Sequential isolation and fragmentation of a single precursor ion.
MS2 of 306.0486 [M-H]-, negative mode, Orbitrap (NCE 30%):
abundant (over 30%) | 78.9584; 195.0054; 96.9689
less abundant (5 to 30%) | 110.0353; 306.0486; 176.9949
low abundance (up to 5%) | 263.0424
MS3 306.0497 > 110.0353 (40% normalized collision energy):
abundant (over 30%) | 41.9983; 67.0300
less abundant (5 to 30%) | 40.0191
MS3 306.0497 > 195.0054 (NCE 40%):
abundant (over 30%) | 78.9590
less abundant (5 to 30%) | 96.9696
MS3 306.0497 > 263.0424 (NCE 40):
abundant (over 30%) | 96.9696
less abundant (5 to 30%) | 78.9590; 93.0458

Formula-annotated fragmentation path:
C9H13N3O7P- -(C5H9O6P)-> C4H4N3O-
C9H13N3O7P- -(CHNO)-> C8H12N2O6P-
1. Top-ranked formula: C9H14N3O7P
2. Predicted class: Nucleosides, nucleotides, and analogues > Pyrimidine nucleotides
3. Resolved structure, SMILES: Nc1ccn(C2CC(O)C(COP(=O)(O)O)O2)c(=O)n1
4. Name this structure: [(2R,3S,5R)-3-hydroxy-5-(2-hydroxy-4-iminopyrimidin-1-yl)oxolan-2-yl]methyl dihydrogen phosphate
5. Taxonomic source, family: Enterobacteriaceae
